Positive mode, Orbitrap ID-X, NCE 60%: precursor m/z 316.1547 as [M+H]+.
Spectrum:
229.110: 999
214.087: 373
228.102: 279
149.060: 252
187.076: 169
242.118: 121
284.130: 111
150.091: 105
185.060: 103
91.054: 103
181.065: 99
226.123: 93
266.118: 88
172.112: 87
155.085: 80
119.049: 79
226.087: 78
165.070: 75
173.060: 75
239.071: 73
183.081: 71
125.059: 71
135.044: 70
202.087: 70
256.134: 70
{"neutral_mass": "315.1471", "neutral_losses": "C4H8O2 (C4H8O2) to 228.102", "formula": "C18H21NO4", "rdbe": "9", "name": "Cephalotaxine", "smiles": "COC1=CC23CCCN2CCc2cc4c(cc2C3C1O)OCO4", "main_family": "Taxaceae"}
